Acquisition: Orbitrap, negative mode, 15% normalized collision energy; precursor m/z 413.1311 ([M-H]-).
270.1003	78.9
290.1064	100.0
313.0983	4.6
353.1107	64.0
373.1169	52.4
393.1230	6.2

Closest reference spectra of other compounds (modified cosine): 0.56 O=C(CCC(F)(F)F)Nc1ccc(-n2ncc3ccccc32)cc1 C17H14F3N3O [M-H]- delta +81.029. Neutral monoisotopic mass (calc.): 414.1378. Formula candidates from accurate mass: C17H20F6N2O3 (+1.4 ppm), C11H22F4N4O8 (+2.4 ppm), C20H20ClFN6O (+3.0 ppm); 88 CHNOPSFCl formulas within 5 ppm. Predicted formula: C17H20F6N2O3. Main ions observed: 393.1230 C17H18F5N2O3-; 373.1169 C17H17F4N2O3-; 353.1107 C17H16F3N2O3-. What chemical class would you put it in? Benzoic acids and derivatives. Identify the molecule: flecainide. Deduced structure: O=C(NCC1CCCCN1)c1cc(OCC(F)(F)F)ccc1OCC(F)(F)F.
